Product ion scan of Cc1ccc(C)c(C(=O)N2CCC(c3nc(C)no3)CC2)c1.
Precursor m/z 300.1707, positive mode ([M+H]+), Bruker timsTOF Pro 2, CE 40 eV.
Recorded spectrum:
strong (>30%): 105.071 [C8H9+] 133.066 [C9H9O+]
medium (5-30%): 77.039 [C6H5+] 79.055 103.055 [C8H7+]
CCS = 174.6
